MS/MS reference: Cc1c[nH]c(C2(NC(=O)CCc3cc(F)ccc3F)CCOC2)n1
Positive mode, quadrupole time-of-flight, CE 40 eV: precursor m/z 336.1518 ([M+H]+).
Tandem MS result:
mass: 95.0609 | intensity: 6 | id: C5H7N2+
mass: 109.0765 | intensity: 10 | id: C6H9N2+
mass: 121.0761 | intensity: 8 | id: C7H9N2+
mass: 122.0842 | intensity: 10 | id: C7H10N2+
mass: 123.0559 | intensity: 28
mass: 123.0922 | intensity: 52 | id: C7H11N2+
mass: 141.0518 | intensity: 13 | id: C8H7F2+
mass: 151.0870 | intensity: 100 | id: C8H11N2O+
CCS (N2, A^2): 171.8
